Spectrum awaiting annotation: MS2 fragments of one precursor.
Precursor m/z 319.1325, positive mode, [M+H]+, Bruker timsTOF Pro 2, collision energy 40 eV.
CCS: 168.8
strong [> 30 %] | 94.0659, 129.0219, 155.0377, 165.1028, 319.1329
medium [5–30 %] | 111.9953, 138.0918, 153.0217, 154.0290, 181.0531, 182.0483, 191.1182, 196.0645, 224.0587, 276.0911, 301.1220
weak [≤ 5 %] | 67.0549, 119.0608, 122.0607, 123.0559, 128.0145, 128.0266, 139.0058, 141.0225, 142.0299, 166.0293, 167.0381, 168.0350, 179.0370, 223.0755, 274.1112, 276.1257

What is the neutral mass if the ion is [M+H]+? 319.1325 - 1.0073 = 318.1252 Da.
Of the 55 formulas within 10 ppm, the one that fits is C16H19ClN4O (+1.5 ppm, RDBE 9).
With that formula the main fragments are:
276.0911 C14H15ClN3O+, loss of C2H5N
196.0645 C9H11ClN3+, loss of C7H9NO
181.0531 C9H10ClN2+, loss of C7H10N2O
165.1028 C9H13N2O+, loss of C7H7ClN2
155.0377 C7H8ClN2+, loss of C9H12N2O
129.0219 C5H6ClN2+, loss of C11H14N2O
94.0659 C6H8N+, loss of C10H12ClN3O
Bond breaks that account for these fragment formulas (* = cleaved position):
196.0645 *N1CCN(c2ccc(Cl)cn2)CC1
181.0531 *CCN(CC*)c1ccc(Cl)cn1
129.0219 *N(*)c1ccc(Cl)cn1
94.0659 *C1(C#N)CCCC1
Pretty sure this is N#CC1(C(=O)N2CCN(c3ccc(Cl)cn3)CC2)CCCC1 - formula checks out as C16H19ClN4O.
